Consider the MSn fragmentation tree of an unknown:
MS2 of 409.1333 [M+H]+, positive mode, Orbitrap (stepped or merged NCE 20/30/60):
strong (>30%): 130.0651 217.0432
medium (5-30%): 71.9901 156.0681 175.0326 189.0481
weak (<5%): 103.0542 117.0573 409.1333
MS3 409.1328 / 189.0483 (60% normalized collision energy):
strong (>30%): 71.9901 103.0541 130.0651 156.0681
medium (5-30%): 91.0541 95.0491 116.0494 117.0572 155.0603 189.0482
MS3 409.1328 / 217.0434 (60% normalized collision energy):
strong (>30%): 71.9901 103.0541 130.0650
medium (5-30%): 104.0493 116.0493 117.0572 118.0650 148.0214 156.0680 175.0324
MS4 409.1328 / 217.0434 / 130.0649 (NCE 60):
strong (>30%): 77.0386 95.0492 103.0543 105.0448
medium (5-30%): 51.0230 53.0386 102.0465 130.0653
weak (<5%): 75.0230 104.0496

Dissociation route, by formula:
C21H21N4O3S+, minus C11H12N2O3 gives C10H9N2S+
C21H21N4O3S+, minus C10H12N2O2 gives C11H9N2OS+
FORMULA: C21H20N4O3S
SMILES: CCOc1ccc(-c2noc(CSc3nccn3-c3ccccc3)n2)cc1OC
